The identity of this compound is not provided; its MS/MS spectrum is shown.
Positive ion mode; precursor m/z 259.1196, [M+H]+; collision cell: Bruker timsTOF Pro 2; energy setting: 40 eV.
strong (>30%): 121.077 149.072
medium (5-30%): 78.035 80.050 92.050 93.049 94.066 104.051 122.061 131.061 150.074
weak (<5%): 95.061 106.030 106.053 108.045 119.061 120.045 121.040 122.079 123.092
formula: C13H14N4O2
smiles: CN(C)c1ncccc1C(=O)Nc1ncccc1O
